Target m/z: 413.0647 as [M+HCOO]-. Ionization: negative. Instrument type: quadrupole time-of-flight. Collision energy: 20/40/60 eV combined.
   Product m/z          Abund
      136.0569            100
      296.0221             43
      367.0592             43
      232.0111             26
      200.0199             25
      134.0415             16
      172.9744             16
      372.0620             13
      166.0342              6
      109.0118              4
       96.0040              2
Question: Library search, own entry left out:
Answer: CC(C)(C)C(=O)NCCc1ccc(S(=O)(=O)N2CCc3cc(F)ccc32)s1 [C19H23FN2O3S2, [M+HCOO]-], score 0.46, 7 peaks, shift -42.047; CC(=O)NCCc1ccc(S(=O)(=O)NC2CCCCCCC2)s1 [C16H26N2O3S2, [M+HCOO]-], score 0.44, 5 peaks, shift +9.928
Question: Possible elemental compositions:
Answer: C16H17FN2O3S2 (+0.1 ppm), C12H13FN8OS2 (+7.4 ppm), C27H9FO (+7.5 ppm); 172 CHNOPSFCl formulas within 10 ppm
Question: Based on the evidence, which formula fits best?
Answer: C16H17FN2O3S2
Question: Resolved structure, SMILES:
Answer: c1(CCNC(C)=O)ccc(S(=O)(=O)N2CCc3c(F)cccc32)s1
